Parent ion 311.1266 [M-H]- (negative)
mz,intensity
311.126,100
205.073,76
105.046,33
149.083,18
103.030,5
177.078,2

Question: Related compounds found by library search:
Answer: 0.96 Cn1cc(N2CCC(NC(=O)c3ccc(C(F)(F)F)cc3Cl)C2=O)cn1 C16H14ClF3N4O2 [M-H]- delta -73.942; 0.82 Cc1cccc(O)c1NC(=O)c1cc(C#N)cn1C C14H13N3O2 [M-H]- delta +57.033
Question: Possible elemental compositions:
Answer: C15H16N6O2 (+1.3 ppm), C20H21FS (-3.0 ppm), C12H20ClF3N4 (+3.3 ppm), C13H26FO3PS (+4.6 ppm); 41 CHNOPSFCl formulas within 10 ppm
Question: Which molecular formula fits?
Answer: C15H16N6O2
Question: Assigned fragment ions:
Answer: 205.073 C9H9N4O2-; 149.083 C7H9N4-; 105.046 C6H5N2-; 103.030 C6H3N2-
Question: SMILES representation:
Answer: Cn1cc(N2CCC(NC(=O)c3cc(C#N)cn3C)C2=O)cn1
Question: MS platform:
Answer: Bruker timsTOF Pro 2
Question: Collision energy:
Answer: 20 eV
Question: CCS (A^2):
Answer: 180.6
